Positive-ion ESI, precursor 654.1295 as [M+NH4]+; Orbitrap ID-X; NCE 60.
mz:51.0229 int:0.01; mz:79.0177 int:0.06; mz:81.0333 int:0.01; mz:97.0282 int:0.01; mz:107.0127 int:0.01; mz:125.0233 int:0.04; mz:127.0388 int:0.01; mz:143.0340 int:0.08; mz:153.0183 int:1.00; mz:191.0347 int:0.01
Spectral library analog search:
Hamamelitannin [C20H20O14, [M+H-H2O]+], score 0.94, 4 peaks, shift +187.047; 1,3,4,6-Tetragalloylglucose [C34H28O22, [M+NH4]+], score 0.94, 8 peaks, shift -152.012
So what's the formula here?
C27H24O18
Calculated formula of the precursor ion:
C27H28NO18+
Which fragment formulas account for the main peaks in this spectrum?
153.0183 C7H5O4+; 143.0340 C6H7O4+; 125.0233 C6H5O3+; 79.0177 C5H3O+
Compound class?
Phenylpropanoids and polyketides > Tannins
Biosynthetic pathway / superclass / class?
Shikimates and Phenylpropanoids / Phenolic acids (C6-C1)
Structural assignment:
c1(O)cc(C(=O)OCC2OC(OC(=O)c3cc(O)c(O)c(O)c3)C(OC(=O)c3cc(O)c(O)c(O)c3)C(O)C2O)cc(O)c1O
Which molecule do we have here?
1,2,6-Trigalloylglucose
Reported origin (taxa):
Punica granatum, Juglans mandshurica, among others
